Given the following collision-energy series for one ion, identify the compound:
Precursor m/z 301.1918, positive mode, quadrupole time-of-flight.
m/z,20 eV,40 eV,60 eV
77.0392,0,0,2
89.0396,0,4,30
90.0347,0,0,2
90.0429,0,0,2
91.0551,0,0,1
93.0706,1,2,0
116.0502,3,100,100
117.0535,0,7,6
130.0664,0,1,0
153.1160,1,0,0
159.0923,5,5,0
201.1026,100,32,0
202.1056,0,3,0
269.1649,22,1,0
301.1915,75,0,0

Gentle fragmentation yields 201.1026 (C12H13N2O+) as the main ion, while stronger fragmentation makes 116.0502 (C8H6N+) the main ion.
1. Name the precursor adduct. [M+H]+
2. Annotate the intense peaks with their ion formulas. 269.1649 C17H21N2O+; 201.1026 C12H13N2O+; 116.0502 C8H6N+; 89.0396 C7H5+
3. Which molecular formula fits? C18H24N2O2
4. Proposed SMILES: COC1CCCC1C1COCCN1Cc1cccc(C#N)c1
